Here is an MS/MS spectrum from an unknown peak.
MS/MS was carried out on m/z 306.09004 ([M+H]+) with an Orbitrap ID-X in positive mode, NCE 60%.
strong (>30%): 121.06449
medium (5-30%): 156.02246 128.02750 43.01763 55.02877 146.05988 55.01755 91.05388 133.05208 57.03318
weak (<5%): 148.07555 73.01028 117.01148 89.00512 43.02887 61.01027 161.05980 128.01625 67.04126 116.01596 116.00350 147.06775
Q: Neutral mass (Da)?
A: 305.0834
Q: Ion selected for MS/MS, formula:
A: C14H16N3O3S+
Q: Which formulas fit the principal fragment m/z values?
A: 156.02246 C5H6N3OS+; 128.02750 C4H6N3S+; 121.06449 C8H9O+; 55.01755 C3H3O+; 43.01763 C2H3O+
Q: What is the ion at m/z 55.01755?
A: C3H3O+
Q: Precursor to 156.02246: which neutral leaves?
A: C9H10O2
Q: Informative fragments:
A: 121.06449 = methoxybenzyl; 91.05388 = benzyl/tropylium
Q: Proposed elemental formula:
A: C14H15N3O3S
Q: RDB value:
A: 9
Q: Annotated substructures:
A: ketone, methoxy, thioether, benzene ring
Q: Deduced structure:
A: COc1ccc(Cc2n[nH]c(SCC(C)=O)nc2=O)cc1
